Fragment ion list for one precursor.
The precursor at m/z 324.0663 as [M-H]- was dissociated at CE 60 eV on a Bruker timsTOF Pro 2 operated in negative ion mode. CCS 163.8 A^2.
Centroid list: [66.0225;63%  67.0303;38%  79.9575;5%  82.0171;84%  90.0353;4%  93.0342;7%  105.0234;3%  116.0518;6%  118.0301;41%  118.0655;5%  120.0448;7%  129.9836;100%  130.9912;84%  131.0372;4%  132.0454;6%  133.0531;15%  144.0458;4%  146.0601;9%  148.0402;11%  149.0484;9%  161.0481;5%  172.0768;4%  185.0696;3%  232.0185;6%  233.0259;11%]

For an [M-H]- ion, the uncharged species has mass 324.0663 + 1.0073 = 325.0736 Da.
75 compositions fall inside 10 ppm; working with C13H15N3O5S (+1.0 ppm; RDBE 8).
Explaining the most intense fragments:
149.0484 C8H7NO2-, loss of C5H7N2O3S
148.0402 C8H6NO2-, loss of C5H8N2O3S
146.0601 C9H8NO-, loss of C4H6N2O4S
133.0531 C8H7NO-, loss of C5H7N2O4S
130.9912 C3H3N2O2S-, loss of C10H11NO3
120.0448 C7H6NO-, loss of C6H8N2O4S
118.0301 C7H4NO-, loss of C6H10N2O4S
67.0303 C3H3N2-, loss of C10H11NO5S
66.0225 C3H2N2-, loss of C10H12NO5S
For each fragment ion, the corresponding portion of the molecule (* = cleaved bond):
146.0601 *CCc1ccc(OC)c(N*)c1
133.0531 *Cc1ccc(OC)c(N*)c1
130.9912 *S(=O)(=O)c1cn[nH]c1
120.0448 *Nc1cc(*)ccc1OC
Match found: C13H15N3O5S / COc1ccc(CCC(=O)O)cc1NS(=O)(=O)c1cn[nH]c1
